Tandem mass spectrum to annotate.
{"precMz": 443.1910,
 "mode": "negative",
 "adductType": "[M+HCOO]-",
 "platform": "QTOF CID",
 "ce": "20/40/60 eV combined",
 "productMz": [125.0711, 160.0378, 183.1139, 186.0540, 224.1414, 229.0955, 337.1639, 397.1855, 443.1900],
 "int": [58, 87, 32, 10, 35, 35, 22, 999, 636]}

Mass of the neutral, [M+HCOO]- basis: 443.1910 - 44.9982 = 398.1928 Da
90 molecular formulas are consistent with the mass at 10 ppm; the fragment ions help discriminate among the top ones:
C17H22N10O2 +0.2 ppm, 100%
C19H25F3N4O2 -0.4 ppm, 100%
C16H26N6O6 +3.6 ppm, 100%
Fragments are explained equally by C19H25F3N4O2 and C17H22N10O2; identified formula C19H25F3N4O2 (-0.4 ppm, RDBE 8).
Working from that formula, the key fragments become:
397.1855 C19H24F3N4O2-, loss of formic acid from the adduct (CH2O2)
229.0955 C11H12F3N2-, loss of C9H14N2O4
183.1139 C9H15N2O2-, loss of C11H11F3N2O2
160.0378 C7H5F3N-, loss of C13H21N3O4
125.0711 C6H9N2O-, loss of C14H17F3N2O3
Cleavage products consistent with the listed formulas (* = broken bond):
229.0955 *NC1CCN(c2ccccc2C(F)(F)F)C1
160.0378 *N(*)c1ccccc1C(F)(F)F
Everything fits CC(=O)N1CCC(NC(=O)NC2CCN(c3ccccc3C(F)(F)F)C2)CC1, a C19H25F3N4O2 molecule.
